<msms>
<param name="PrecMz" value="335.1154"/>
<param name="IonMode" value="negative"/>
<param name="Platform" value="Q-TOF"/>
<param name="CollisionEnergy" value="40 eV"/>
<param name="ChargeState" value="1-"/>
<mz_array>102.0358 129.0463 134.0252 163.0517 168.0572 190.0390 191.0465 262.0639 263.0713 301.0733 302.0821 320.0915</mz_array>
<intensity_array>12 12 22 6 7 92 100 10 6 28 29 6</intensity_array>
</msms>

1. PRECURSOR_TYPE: [M-H]-
2. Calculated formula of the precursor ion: C18H15N4O3-
3. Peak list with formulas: 302.0821 C17H10N4O2-, 301.0733 C17H9N4O2-, 191.0465 C9H7N2O3-, 129.0463 C8H5N2-, 102.0358 C7H4N-
4. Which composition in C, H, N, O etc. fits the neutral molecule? C18H16N4O3
5. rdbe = 13
6. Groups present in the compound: amide; methoxy; benzene ring
7. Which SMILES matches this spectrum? CNC(=O)c1cc(OC)ccc1NC(=O)c1cnc2ccccc2n1
